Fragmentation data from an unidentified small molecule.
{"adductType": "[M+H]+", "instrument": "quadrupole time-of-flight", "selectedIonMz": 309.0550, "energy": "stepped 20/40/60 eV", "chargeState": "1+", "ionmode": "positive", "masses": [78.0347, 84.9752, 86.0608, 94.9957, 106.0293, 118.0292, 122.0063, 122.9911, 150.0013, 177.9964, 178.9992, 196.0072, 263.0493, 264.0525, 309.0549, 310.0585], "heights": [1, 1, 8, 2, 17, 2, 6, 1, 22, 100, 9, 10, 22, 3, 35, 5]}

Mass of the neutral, [M+H]+ basis: 309.0550 - 1.0073 = 308.0477 Da
Accurate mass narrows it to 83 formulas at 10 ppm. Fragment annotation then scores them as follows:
C13H10ClFN4O2 +0.3 ppm, 95%
C12H10FN4O3P +0.9 ppm, 95%
C13H12N2O5S +3.3 ppm, 96%
In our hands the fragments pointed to C13H12N2O5S: +3.3 ppm, RDBE 9.
Fragment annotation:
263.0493 C12H11N2O3S+, loss of formic acid (or H2O + CO) (CH2O2)
196.0072 C8H6NO3S+, loss of C5H7NO2
177.9964 C8H4NO2S+, loss of C5H9NO3
150.0013 C7H4NOS+, loss of C6H9NO4
86.0608 C4H8NO+, loss of C9H5NO4S
Fragment-to-structure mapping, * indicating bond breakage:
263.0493 *C1CN(C(=O)c2csc(-c3ccoc3)n2)CCO1
177.9964 *C(=O)c1csc(-c2ccoc2)n1
150.0013 *c1csc(-c2ccoc2)n1
86.0608 *C1CN(*)CCO1
Formula C13H12N2O5S - structure OC(=O)C1CN(C(=O)c2csc(-c3ccoc3)n2)CCO1.
